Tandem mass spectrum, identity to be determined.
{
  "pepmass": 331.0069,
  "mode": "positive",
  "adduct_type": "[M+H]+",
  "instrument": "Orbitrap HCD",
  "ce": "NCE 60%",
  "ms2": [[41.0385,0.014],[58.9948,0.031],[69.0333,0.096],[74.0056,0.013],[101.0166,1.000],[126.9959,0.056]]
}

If [M+H]+ is correct, the neutral compound is 331.0069 - 1.0073 = 329.9996 Da.
Formula: C13H12Cl2N2O2S, -0.1 ppm, RDBE 8 (one of 58 candidates at 5 ppm).
Product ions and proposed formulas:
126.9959 C4H3N2OS+, loss of C9H10Cl2O
101.0166 C3H5N2S+, loss of C10H8Cl2O2
69.0333 C4H5O+, loss of C9H8Cl2N2OS
Which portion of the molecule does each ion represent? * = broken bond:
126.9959 *C(=O)Nc1nccs1
101.0166 *Nc1nccs1
69.0333 *CCCC(*)=O
The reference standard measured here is 4-(2,4-dichlorophenoxy)-N-(1,3-thiazol-2-yl)butanamide, C13H12Cl2N2O2S, O=C(CCCOc1ccc(Cl)cc1Cl)Nc1nccs1.
